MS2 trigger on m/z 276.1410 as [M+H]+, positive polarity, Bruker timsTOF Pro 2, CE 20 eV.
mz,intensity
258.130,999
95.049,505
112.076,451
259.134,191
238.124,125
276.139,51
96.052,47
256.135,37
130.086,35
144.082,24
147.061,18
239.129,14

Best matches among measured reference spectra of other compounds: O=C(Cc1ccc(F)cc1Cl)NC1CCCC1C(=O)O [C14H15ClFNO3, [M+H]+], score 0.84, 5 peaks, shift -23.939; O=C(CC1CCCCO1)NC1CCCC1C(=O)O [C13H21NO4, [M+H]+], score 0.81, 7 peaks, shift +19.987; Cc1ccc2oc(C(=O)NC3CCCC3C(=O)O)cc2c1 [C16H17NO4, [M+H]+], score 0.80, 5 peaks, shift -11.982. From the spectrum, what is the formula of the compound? C13H19F2NO3. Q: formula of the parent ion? C13H20F2NO3+. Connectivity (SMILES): O=C(NC1CCCC1C(=O)O)C1CCC(F)(F)CC1.
